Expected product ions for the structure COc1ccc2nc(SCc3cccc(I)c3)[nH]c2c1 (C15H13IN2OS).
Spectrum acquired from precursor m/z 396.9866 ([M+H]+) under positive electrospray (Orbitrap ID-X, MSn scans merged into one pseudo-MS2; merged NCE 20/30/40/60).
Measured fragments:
peak_mz <- c(396.9872, 216.9511, 180.0353, 165.0118, 137.0168, 93.0447, 90.0464, 89.0385, 80.0130, 64.0307, 63.0229, 51.0229)
ab <- c(14, 100, 59, 48, 33, 7, 82, 55, 3, 5, 15, 2)
